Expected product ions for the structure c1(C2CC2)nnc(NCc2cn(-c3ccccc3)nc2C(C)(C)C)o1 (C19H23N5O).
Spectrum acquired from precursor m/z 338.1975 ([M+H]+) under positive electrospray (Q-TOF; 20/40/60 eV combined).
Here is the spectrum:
- 336.182   51
- 270.162   4
- 268.144   25
- 190.136   5
- 185.071   8
- 173.107   9
- 158.075   3
- 157.077   50 = C10H9N2+
- 153.070   23
- 152.121   3 = C8H14N3+
- 130.065   14
- 129.066   4
- 128.063   7
- 127.055   7
- 103.055   3
- 84.081   100
